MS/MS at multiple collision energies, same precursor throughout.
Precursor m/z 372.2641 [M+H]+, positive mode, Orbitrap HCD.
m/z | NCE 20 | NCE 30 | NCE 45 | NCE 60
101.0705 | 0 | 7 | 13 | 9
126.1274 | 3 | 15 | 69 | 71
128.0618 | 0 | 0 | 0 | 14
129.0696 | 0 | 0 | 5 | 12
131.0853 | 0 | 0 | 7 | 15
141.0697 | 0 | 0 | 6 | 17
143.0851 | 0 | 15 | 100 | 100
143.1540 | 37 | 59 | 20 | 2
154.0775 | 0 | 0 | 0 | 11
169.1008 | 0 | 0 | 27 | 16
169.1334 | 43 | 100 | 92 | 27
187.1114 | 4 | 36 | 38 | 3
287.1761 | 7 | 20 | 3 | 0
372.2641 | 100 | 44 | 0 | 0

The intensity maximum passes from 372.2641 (C22H34N3O2+) at low energy to 143.0851 (C11H11+) at high energy.
Q: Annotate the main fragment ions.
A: 287.1761 C17H23N2O2+, 187.1114 C13H15O+, 169.1334 C9H17N2O+, 169.1008 C13H13+, 154.0775 C12H10+, 143.1540 C8H19N2+, 143.0851 C11H11+, 141.0697 C11H9+
Q: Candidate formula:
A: C22H33N3O2
Q: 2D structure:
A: CC(CN1CCCCC1)NC(=O)NC1c2ccccc2CC12CCOCC2
Q: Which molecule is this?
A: 3-{1,3-dihydrospiro[indene-2,4'-oxan]-3-yl}-1-[1-(piperidin-1-yl)propan-2-yl]urea
